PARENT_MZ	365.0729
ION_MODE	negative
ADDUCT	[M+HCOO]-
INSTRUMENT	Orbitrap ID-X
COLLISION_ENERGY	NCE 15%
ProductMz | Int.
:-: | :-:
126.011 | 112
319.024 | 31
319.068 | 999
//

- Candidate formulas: C16H17ClN2OS (-1.0 ppm), C11H20ClF2O4P (-2.8 ppm), C11H17ClF4N2S (+3.1 ppm), C18H18Cl2O (+3.8 ppm), C17H12N4OS (+4.7 ppm); 34 CHNOPSFCl formulas within 5 ppm
- MolecularFormula: C16H17ClN2OS
- Determine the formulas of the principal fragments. 319.068 C16H16ClN2OS-, 126.011 C6H5ClN-
- Structure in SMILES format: S=C(NCCc1ccc(OC)cc1)Nc1cccc(Cl)c1
